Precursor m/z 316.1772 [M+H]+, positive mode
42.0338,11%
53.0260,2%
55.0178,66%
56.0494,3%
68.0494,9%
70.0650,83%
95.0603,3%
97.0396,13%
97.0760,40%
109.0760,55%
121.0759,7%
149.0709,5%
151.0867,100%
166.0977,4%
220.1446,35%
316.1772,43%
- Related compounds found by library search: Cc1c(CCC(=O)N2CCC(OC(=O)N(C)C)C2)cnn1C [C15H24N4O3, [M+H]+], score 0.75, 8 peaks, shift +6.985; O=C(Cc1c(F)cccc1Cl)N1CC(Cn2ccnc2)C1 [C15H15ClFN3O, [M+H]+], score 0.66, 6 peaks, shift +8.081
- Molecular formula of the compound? C16H21N5O2
- Fragmentation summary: 220.1446 C12H18N3O+; 151.0867 C8H11N2O+; 109.0760 C6H9N2+; 97.0760 C5H9N2+; 97.0396 C4H5N2O+; 70.0650 C4H8N+; 55.0178 C3H3O+; 42.0338 C2H4N+
- Key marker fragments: 70.0650 = pyrrolinium (proline/pyrrolidine immonium)
- Key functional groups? amide, pyrrolidine, pyrazole
- Give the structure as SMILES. Cc1n[nH]c(C)c1CCC(=O)N1CCC(Oc2cccnn2)C1
- Instrument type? Orbitrap ID-X, MSn scans merged into one pseudo-MS2
- Collision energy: stepped or merged NCE 20/30/40/60
